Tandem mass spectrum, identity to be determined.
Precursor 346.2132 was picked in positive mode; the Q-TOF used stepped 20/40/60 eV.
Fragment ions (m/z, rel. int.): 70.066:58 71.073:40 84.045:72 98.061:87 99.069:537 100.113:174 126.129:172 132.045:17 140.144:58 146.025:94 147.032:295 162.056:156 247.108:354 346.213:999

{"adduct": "[M+H]+", "neutral_mass": "345.2052", "precursor_ion": "C19H28N3O3+", "fragments": "247.108 C13H15N2O3+; 162.056 C9H8NO2+; 147.032 C8H5NO2+; 146.025 C8H4NO2+; 126.129 C8H16N+; 100.113 C6H14N+; 99.069 C5H9NO+; 98.061 C5H8NO+", "formula": "C19H27N3O3", "rdbe": "8", "groups": "amide; methoxy; tertiary amine; nitrile; benzene ring; piperidine", "smiles": "COc1cc(C#N)ccc1OCC(=O)NCC(C)N1CCC(C)CC1"}
